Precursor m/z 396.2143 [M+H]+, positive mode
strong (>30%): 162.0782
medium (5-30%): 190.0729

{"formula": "C20H25N7O2", "fragments": "190.0729 C8H8N5O+, 162.0782 C7H8N5+", "smiles": "c1ccc(N2CCC(CNC(=O)CN(C)c3ncnc4nc[nH]c34)C2)cc1OC", "name": "N-{[1-(3-methoxyphenyl)pyrrolidin-3-yl]methyl}-2-[methyl(7H-purin-6-yl)amino]acetamide", "instrument": "Bruker timsTOF Pro 2", "collision_energy": "40 eV", "ccs": "191.2"}
